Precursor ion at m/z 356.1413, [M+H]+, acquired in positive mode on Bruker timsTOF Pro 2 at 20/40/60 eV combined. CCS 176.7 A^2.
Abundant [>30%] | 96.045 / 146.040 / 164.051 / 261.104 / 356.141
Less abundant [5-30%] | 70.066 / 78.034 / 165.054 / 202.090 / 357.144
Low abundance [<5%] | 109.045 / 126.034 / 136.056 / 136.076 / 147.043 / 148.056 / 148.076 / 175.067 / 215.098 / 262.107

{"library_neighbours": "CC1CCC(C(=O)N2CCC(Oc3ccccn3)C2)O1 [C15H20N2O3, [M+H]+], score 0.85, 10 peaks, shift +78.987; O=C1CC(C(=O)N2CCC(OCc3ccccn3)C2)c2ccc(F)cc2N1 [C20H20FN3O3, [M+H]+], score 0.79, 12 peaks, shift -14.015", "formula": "C19H18FN3O3", "precursor_ion": "C19H19FN3O3+", "fragments": "164.051 C9H7FNO+; 146.040 C9H5FN+; 96.045 C5H6NO+", "groups": "amide; lactam; benzene ring; pyridine; pyrrolidine; aryl fluoride", "name": "7-fluoro-4-[3-(pyridin-2-yloxy)pyrrolidine-1-carbonyl]-1,2,3,4-tetrahydroquinolin-2-one", "smiles": "O=C1CC(C(=O)N2CCC(Oc3ccccn3)C2)c2ccc(F)cc2N1"}
